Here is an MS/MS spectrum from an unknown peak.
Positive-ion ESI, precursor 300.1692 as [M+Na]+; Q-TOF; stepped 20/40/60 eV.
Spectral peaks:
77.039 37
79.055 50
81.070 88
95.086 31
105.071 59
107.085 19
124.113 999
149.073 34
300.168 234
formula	C15H23N3O2
groups	amide, pyrimidine
smiles	Cc1cc(C(=O)NCC2CCOC2C(C)C)nc(C)n1
